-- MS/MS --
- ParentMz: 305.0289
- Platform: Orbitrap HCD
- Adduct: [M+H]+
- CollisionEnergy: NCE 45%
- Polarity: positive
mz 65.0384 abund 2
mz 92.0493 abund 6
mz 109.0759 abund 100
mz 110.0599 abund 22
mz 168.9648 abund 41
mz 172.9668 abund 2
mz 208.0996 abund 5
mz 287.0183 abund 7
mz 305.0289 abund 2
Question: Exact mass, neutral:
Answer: 304.0211
Question: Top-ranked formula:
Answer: C14H13BrN2O
Question: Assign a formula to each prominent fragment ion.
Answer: 287.0183 C14H12BrN2+; 168.9648 C7H6Br+; 109.0759 C6H9N2+
Question: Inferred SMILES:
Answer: c1cc(CC(=O)Nc2cccc(C)n2)ccc1Br
Question: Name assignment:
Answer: 2-(4-bromophenyl)-N-(6-methylpyridin-2-yl)acetamide
